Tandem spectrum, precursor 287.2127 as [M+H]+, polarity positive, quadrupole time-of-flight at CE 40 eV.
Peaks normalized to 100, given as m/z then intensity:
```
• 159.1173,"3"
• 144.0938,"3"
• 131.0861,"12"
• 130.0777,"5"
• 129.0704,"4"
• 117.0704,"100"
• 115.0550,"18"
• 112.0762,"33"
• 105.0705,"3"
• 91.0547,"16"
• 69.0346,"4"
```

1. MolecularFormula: C18H26N2O
2. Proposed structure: C1CC1C(=O)NCCNC1CC(c2ccccc2)C1(C)C
3. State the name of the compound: N-{2-[(2,2-dimethyl-3-phenylcyclobutyl)amino]ethyl}cyclopropanecarboxamide
